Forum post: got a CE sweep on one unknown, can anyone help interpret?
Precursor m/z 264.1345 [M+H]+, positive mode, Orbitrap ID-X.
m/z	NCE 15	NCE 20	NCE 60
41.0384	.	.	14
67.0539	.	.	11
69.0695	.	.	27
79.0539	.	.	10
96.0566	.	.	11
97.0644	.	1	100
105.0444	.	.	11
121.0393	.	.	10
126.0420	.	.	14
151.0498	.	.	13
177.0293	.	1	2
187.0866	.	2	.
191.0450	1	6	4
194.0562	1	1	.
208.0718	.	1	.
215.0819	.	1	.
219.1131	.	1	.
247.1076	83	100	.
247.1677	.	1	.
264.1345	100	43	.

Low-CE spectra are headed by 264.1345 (C13H18N3O3+); high-CE spectra are headed by 97.0644 (C6H9O+).
1. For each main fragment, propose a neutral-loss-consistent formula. 247.1076 C13H15N2O3+; 151.0498 C7H7N2O2+; 105.0444 C6H5N2+; 97.0644 C6H9O+; 69.0695 C5H9+; 67.0539 C5H7+; 41.0384 C3H5+
2. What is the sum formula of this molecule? C13H17N3O3
3. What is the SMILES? c1(NC(=O)C2CC2(C)C)cnc(OC)c(C(N)=O)c1
